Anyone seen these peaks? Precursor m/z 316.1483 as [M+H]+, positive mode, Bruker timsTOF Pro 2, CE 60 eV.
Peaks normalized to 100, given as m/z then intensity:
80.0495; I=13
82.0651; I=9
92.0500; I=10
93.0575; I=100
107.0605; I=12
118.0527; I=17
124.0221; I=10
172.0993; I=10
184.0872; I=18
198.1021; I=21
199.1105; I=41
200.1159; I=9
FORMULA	C17H21N3OS
PRECURSOR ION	C17H22N3OS+
FRAGMENTS	124.0221 C6H6NS+; 107.0605 C6H7N2+; 93.0575 C6H7N+; 92.0500 C6H6N+; 80.0495 C5H6N+
SMILES	CCC(C)C(=O)Nc1ccc(Sc2nc(C)cc(C)n2)cc1
